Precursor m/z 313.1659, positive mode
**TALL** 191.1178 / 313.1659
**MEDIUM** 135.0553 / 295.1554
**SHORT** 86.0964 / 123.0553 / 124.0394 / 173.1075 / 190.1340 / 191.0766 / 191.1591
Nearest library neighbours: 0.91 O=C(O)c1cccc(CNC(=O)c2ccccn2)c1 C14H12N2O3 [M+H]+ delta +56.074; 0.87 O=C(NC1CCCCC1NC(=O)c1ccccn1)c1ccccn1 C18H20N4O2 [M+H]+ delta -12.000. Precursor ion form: [M+H]+. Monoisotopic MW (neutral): 312.1586. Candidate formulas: C17H20N4O2 (0.0 ppm), C12H23F3N4S (-3.0 ppm), C14H21FN4O3 (-3.7 ppm); 17 CHNOPSFCl formulas within 5 ppm. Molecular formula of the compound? C17H20N4O2. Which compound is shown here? N,N'-pentane-1,5-diyldipyridine-2-carboxamide. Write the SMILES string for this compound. O=C(NCCCCCNC(=O)c1ccccn1)c1ccccn1. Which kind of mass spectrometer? Orbitrap ID-X. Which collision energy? NCE 20%.
